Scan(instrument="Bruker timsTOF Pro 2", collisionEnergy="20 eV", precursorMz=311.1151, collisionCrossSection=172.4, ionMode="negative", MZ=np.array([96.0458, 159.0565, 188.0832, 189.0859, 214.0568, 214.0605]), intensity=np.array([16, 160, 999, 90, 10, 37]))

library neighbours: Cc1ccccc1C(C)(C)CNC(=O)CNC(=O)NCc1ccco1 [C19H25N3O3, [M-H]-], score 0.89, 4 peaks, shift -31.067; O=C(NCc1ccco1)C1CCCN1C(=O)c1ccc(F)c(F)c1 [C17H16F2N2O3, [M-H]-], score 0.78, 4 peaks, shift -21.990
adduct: [M-H]-
candidate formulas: C16H16N4O3 (+0.4 ppm), C9H16N10OS (-1.8 ppm), C9H22ClN6O2P (-2.1 ppm), C15H20O7 (+4.7 ppm), C15H21ClN2O3 (-5.4 ppm); 42 CHNOPSFCl formulas within 10 ppm
formula: C16H16N4O3
fragments: 214.0605 C11H8N3O2-; 188.0832 C10H10N3O-; 159.0565 C9H7N2O-
rdbe: 11
groups: urea, benzene ring, furan, pyrimidine
smiles: Cn1c(CNC(=O)NCc2ccco2)nc2ccccc2c1=O
